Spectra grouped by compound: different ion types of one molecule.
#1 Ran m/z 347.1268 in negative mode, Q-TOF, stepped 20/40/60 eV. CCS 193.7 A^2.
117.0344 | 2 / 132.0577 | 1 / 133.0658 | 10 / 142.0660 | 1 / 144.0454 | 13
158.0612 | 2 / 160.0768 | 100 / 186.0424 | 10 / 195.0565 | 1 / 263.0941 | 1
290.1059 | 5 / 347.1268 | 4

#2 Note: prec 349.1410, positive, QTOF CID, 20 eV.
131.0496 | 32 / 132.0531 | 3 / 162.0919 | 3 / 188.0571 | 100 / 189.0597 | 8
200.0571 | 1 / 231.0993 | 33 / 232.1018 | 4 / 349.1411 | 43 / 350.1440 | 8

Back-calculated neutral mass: 348.1341 from 347.1268 as [M-H]-; 348.1337 from 349.1410 as [M+H]+.
What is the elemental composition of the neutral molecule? C18H16N6O2. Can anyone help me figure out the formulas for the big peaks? from the [M+H]+ precursor, 231.0993 C10H11N6O+; 188.0571 C8H6N5O+; 131.0496 C9H7O+. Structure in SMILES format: CN(Cc1cc2ccccc2o1)C(=O)Nc1cnn(-c2ncccn2)c1.
